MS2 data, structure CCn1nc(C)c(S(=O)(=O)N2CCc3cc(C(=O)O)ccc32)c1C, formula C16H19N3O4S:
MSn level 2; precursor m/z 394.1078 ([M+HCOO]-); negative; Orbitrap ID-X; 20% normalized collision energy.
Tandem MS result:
strong (>30%): 348.1023
medium (5-30%): 161.0485 187.0550 304.1128
